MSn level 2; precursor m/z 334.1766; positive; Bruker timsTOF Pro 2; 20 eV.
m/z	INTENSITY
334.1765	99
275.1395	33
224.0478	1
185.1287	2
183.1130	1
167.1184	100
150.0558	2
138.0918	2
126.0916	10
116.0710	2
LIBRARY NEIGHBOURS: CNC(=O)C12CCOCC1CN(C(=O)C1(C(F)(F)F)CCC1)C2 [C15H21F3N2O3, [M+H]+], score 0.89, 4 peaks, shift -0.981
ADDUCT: [M+H]+
FORMULA: C17H23N3O4
FRAGMENTS: 275.1395 C15H19N2O3+, 167.1184 C9H15N2O+, 126.0916 C7H12NO+
SMILES: CNC(=O)C12CCOCC1CN(C(=O)c1onc3c1CCCC3)C2
